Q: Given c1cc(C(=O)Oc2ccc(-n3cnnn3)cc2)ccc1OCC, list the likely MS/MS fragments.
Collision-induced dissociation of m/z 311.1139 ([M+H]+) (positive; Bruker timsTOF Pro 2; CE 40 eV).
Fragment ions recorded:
Dominant (over 30%):
121.0288 / 149.0601
Intermediate (5 to 30%):
93.0340
Collision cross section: 295.1
